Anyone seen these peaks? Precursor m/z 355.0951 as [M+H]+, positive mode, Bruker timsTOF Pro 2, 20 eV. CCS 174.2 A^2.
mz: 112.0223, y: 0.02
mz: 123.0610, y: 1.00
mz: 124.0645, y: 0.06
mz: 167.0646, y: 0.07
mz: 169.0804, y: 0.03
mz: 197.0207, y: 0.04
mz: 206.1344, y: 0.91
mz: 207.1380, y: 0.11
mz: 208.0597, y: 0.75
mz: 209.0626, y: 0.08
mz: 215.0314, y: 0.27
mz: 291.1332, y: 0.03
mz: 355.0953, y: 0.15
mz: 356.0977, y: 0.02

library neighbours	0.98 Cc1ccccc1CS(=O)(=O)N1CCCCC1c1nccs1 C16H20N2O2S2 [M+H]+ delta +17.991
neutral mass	354.0872
formula	C16H19FN2O2S2
precursor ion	C16H20FN2O2S2+
smiles	Cc1ccc(CS(=O)(=O)N2CCCCC2c2nccs2)cc1F
